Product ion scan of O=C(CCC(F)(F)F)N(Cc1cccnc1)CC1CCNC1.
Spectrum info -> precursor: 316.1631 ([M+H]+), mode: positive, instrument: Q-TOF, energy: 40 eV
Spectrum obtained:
#ProductMz;Relative intensity %
92.0504;100
94.0661;67
82.0664;23
121.0768;18
84.0815;12
99.0929;8
192.1497;8
233.0903;6
125.0214;5
316.1656;4
123.0920;3
223.1046;2
287.1359;2
97.0260;2
Collision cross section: 169.1
